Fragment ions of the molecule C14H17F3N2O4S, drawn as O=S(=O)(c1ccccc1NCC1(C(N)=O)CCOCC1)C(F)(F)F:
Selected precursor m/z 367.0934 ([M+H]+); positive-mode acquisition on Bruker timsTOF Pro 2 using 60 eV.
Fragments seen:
77.0385 [3%][C6H5+] 78.0462 [9%][C6H6+]
104.0498 [100%][C7H6N+] 105.0575 [58%][C7H7N+]
238.0143 [7%][C8H7F3NO2S+]
